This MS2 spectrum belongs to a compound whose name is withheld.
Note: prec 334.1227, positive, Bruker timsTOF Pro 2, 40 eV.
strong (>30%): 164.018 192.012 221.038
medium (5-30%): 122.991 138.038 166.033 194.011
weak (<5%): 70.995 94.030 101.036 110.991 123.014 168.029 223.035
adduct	[M+H]+
formula	C16H19N3O3S
smiles	Cc1sc(-c2ccco2)nc1C(=O)N(CC(N)=O)C1CCCC1
